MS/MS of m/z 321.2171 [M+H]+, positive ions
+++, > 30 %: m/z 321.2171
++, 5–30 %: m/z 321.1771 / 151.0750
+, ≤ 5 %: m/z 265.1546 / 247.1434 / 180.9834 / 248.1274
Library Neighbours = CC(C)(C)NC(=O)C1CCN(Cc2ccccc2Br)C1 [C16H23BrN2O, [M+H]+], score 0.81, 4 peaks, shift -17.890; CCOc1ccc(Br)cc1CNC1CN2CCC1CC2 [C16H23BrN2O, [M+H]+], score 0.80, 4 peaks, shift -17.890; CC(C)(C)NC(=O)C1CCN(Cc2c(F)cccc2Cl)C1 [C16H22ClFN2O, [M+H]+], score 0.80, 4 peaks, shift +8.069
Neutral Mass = 320.2100
Formula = C18H28N2O3
Fragments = 151.0750 C9H11O2+
Smiles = COc1cc(CN2CCC(C(=O)NC(C)(C)C)C2)cc(OC)c1
Instrument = Orbitrap ID-X
Collision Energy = NCE 20
